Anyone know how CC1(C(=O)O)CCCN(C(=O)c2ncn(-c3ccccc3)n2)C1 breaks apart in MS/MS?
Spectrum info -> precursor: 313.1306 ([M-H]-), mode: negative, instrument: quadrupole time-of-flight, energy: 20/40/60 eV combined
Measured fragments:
- dominant: 117.0464 144.0573 [C8H6N3-] 313.1289
- intermediate: 269.1334 269.1422 [C15H17N4O-]
Ion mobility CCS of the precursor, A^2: 184.5
